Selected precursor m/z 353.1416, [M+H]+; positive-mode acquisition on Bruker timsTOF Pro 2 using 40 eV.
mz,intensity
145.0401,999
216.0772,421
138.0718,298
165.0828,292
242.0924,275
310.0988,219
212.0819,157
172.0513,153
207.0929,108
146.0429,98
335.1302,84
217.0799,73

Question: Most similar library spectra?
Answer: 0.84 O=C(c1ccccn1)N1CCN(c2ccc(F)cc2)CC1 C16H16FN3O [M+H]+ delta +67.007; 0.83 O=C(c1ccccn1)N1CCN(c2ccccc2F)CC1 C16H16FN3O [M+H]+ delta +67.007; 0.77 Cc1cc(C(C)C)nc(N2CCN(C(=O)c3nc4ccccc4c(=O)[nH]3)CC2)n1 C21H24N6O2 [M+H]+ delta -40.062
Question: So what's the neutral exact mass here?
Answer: 352.1336
Question: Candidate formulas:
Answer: C10H19F2N8O2P (+1.9 ppm), C19H17FN4O2 (+2.2 ppm), C11H21F5N4OS (-3.7 ppm), C18H21FO6 (+6.0 ppm), C14H15F3N8 (-8.1 ppm); 84 CHNOPSFCl formulas within 10 ppm
Question: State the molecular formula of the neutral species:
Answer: C19H17FN4O2
Question: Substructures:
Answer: amide; aniline nitrogen; benzene ring; piperazine; pyrimidine; aryl fluoride
Question: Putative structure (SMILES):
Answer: O=C(c1nc2ccccc2c(=O)[nH]1)N1CCN(c2ccccc2F)CC1
